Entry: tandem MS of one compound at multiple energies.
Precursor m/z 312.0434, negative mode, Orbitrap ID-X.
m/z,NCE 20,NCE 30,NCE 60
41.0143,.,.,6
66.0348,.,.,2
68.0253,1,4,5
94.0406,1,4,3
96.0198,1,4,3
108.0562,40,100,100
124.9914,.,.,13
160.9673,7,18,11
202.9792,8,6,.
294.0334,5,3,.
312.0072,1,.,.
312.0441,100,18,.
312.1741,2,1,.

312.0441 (C12H12Cl2N5O-) is most intense at low collision energy but is overtaken by 108.0562 (C5H6N3-) at high collision energy.
By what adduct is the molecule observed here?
[M-H]-
Major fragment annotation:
160.9673 C5H3Cl2N2-; 124.9914 C5H2ClN2-; 108.0562 C5H6N3-
Elemental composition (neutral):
C12H13Cl2N5O
Structure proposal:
Clc1cnc(NCC2CCC(c3ncn[nH]3)O2)c(Cl)c1
